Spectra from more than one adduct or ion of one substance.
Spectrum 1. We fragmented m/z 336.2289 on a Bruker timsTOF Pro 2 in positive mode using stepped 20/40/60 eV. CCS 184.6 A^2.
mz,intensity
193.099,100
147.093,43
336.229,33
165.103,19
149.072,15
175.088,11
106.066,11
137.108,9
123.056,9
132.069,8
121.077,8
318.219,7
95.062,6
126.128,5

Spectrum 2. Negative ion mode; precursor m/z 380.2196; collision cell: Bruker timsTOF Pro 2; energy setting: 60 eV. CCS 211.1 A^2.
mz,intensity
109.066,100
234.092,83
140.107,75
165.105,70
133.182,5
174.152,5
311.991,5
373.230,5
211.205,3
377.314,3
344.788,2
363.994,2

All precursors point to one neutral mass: 335.2216 from 336.2289 as [M+H]+; 335.2214 from 380.2196 as [M+HCOO]-.
What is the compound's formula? C18H29N3O3
Peak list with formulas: from the [M+H]+ precursor, 193.099 C10H13N2O2+; 175.088 C10H11N2O+; 165.103 C9H13N2O+; 149.072 C8H9N2O+; 147.093 C9H11N2+
Suggested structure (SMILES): Cn1cc(C(=O)NCC(O)C2CCCCC2)c(C2CCOCC2)n1
Name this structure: N-(2-cyclohexyl-2-hydroxyethyl)-1-methyl-3-(oxan-4-yl)-1H-pyrazole-4-carboxamide
